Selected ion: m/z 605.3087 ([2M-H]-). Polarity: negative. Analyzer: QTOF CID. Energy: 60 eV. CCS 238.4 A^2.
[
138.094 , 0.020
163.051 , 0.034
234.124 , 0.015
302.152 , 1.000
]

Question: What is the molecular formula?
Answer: C16H21N3O3
Question: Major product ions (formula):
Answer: 302.152 C16H20N3O3-, 163.051 C8H7N2O2-
Question: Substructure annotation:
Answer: amide, pyridine, piperazine
Question: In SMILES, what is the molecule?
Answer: CC1(C)CN(C(=O)C2CC2)CCN1C(=O)c1cncc(O)c1
